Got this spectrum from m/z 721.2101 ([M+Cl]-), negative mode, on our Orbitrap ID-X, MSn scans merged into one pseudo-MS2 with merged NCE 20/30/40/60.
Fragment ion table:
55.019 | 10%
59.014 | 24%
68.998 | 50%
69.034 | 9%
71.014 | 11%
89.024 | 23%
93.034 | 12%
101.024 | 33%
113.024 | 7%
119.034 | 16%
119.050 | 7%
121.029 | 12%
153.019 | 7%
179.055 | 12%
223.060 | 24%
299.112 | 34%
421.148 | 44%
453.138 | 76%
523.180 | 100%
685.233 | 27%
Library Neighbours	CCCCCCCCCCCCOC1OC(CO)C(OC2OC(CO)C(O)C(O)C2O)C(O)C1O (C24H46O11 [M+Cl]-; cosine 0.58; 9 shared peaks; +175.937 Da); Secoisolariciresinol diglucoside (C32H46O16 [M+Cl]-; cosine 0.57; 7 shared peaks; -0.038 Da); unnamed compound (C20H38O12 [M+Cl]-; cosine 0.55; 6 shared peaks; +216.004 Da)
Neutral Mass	686.2422
Formula	C31H42O17
Precursor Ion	C31H42ClO17-
Fragments	299.112 C14H19O7-, 101.024 C4H5O3-, 68.998 C3HO2-
Np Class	Terpenoids > Monoterpenoids
Smiles	O(CCc1ccc(O)cc1)C1OC(COC(=O)CC2C(C(=O)OC)=COC(OC3OC(CO)C(O)C(O)C3O)C2=CC)C(O)C(O)C1O
Name	Nuezhenide
Main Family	Oleaceae
